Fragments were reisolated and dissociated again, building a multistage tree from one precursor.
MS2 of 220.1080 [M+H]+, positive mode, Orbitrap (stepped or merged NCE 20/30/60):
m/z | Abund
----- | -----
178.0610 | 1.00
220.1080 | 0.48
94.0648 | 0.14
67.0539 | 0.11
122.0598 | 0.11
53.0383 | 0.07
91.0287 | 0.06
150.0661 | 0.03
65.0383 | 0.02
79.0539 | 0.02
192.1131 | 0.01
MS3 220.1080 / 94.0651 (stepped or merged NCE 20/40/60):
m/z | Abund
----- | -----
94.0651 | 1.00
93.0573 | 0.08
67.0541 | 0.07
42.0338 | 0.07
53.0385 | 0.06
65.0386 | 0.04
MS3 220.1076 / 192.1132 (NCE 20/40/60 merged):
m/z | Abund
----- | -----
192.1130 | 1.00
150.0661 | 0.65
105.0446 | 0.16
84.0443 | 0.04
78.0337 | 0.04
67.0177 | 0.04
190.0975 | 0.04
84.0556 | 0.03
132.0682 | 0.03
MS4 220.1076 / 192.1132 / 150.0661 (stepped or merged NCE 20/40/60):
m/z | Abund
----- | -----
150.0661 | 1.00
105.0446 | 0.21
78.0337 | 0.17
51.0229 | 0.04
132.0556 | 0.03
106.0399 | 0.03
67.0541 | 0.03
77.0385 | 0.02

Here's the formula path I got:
C11H14N3O2+, minus CO gives C10H14N3O+, minus C3H6 gives C7H8N3O+
Question: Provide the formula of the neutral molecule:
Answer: C11H13N3O2
Question: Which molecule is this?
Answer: 1-Isopropyl-6-methyl-1H-pyrazolo[3,4-b]pyridine-4-carboxylic acid
Question: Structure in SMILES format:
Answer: Cc1cc(C(=O)O)c2cnn(C(C)C)c2n1
